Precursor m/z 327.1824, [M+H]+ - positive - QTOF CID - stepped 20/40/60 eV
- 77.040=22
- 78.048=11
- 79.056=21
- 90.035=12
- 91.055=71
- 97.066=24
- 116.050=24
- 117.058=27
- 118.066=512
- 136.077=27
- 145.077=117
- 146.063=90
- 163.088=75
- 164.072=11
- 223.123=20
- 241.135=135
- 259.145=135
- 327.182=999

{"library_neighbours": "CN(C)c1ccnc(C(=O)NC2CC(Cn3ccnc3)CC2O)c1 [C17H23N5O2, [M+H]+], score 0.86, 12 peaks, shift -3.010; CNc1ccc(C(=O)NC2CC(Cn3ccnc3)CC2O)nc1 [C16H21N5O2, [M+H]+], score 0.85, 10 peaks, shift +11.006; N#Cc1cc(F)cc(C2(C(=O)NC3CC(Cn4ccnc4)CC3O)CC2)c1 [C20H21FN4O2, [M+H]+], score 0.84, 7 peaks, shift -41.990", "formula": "C18H22N4O2", "smiles": "O=C(NC1CC(Cn2ccnc2)CC1O)c1cc(C2CC2)ccn1"}
